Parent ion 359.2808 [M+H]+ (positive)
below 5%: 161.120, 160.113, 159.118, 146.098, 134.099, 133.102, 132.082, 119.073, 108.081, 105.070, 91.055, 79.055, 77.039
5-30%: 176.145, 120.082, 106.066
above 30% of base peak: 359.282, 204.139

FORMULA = C21H34N4O
SMILES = Cc1c(NCC(C)(C)C)cccc1C(=O)N1CCN(C2CCNC2)CC1
INSTRUMENT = Bruker timsTOF Pro 2
COLLISION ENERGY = 20/40/60 eV combined
CCS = 204.3
